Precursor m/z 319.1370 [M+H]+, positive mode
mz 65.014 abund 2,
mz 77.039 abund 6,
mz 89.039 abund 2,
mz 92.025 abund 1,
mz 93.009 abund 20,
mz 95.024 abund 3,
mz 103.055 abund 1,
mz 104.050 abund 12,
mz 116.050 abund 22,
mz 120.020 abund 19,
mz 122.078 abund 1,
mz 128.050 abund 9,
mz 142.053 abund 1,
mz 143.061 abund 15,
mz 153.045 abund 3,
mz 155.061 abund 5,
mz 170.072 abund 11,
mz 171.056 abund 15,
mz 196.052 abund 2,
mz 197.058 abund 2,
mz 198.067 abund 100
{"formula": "C16H16F2N4O", "fragments": "198.067 C11H8N3O+; 143.061 C6H8FN2O+; 120.020 C5H2N3O+", "diagnostic_ions": "77.039 = phenyl", "groups": "urea; benzene ring; pyrrolidine; pyrimidine", "smiles": "O=C(Nc1cnc(-c2ccccc2)nc1)N1CCCC1C(F)F", "name": "(2S)-2-(difluoromethyl)-N-(2-phenylpyrimidin-5-yl)pyrrolidine-1-carboxamide", "instrument": "Bruker timsTOF Pro 2", "collision_energy": "60 eV", "ccs": "174.6"}
